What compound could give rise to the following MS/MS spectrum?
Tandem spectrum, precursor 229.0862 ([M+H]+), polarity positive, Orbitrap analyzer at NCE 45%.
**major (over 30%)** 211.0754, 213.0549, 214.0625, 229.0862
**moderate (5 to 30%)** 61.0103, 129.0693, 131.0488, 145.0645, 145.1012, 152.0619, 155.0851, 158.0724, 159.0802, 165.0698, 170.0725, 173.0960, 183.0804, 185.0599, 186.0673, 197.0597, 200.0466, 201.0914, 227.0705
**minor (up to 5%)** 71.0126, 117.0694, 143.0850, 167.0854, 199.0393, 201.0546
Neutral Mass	228.0786
Precursor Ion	C14H13O3+
Fragments	214.0625 C13H10O3+; 213.0549 C13H9O3+; 211.0754 C14H11O2+; 186.0673 C12H10O2+; 155.0851 C12H11+
Neutral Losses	CH3 (a methyl radical) to 214.0625; H2O (water) to 211.0754
Formula	C14H12O3
Rdbe	9
Class	Coumarins and derivatives
Groups	benzene ring
Smiles	CC1(C)C=Cc2cc3ccc(=O)oc3cc2O1
Name	Xanthyletin
